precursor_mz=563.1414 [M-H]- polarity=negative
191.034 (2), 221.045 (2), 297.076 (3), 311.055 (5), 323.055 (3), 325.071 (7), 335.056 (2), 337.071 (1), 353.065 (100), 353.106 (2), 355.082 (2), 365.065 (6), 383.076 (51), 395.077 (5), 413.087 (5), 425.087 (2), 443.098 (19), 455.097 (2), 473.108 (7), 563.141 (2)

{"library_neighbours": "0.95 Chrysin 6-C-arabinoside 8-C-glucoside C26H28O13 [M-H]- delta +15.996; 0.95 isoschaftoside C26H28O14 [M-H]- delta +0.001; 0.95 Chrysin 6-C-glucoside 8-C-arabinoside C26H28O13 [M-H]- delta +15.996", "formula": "C26H28O14", "fragments": "473.108 C23H21O11-; 443.098 C22H19O10-; 383.076 C20H15O8-; 353.065 C19H13O7-; 325.071 C18H13O6-", "rdbe": "13", "np_class": "Shikimates and Phenylpropanoids > Flavonoids > Flavones", "smiles": "O=c1cc(-c2ccc(O)cc2)oc2c(C3OCC(O)C(O)C3O)c(O)c(C3OC(CO)C(O)C(O)C3O)c(O)c12", "name": "Vicenin 3", "reported_from": "Passiflora incarnata, Vitex polygama, Vitex lucens, Viola philippica, among others", "instrument": "Orbitrap ID-X", "collision_energy": "45% (normalized)"}
